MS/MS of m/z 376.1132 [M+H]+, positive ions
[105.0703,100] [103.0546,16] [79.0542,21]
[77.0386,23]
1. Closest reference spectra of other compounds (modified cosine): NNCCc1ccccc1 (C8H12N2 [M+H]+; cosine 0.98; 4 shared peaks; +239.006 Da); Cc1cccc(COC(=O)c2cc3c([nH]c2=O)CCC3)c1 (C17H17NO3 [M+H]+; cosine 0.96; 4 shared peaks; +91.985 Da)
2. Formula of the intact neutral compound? C18H18FN3O3S
3. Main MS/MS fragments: 105.0703 C8H9+, 79.0542 C6H7+, 77.0386 C6H5+
4. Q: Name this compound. 4-fluoro-3-methoxy-N-{1-[(3-methylphenyl)methyl]-1H-pyrazol-5-yl}benzene-1-sulfonamide
5. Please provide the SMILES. COc1cc(S(=O)(=O)Nc2ccnn2Cc2cccc(C)c2)ccc1F
6. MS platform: Bruker timsTOF Pro 2
7. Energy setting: 60 eV
8. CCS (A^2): 188.2
